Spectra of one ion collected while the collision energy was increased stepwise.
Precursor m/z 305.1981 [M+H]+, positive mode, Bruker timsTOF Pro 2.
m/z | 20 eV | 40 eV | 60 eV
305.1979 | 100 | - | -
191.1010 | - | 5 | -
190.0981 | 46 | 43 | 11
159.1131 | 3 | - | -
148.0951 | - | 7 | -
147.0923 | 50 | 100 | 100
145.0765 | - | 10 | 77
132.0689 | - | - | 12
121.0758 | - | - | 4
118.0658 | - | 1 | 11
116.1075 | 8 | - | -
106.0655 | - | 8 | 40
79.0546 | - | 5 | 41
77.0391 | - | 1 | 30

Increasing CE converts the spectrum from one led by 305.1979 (C16H25N4O2+) to one led by 147.0923 (C9H11N2+).
Best-fit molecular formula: C16H24N4O2
Putative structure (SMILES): Cc1ncc2c(n1)CCC(NC(=O)N1CC(OC(C)C)C1)C2
